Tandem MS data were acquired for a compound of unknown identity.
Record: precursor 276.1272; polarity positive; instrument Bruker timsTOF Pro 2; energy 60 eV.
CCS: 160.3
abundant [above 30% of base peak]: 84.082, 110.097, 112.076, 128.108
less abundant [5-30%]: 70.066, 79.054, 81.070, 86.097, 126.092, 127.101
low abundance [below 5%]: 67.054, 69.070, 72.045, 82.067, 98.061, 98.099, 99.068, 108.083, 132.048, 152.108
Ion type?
[M+H]+
Which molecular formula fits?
C12H21NO4S
Give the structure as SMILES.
O=C(CS(=O)(=O)C1CCOCC1)N1CCCCC1
Give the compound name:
2-(oxane-4-sulfonyl)-1-(piperidin-1-yl)ethan-1-one
